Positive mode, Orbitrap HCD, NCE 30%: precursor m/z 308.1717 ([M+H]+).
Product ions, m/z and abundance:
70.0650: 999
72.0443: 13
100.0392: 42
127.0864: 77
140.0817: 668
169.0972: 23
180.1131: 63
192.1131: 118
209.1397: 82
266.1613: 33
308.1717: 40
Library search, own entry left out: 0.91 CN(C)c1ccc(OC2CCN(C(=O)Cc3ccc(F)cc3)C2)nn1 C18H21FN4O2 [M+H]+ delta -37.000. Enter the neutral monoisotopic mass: 307.1644. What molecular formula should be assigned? C14H21N5O3. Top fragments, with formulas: 209.1397 C10H17N4O+; 192.1131 C10H14N3O+; 140.0817 C6H10N3O+; 127.0864 C6H11N2O+; 70.0650 C4H8N+. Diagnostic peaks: 70.0650 = pyrrolinium (proline/pyrrolidine immonium). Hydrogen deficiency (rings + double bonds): 7. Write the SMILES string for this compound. CC(=O)NCC(=O)N1CCC(Oc2ccc(N(C)C)nn2)C1.
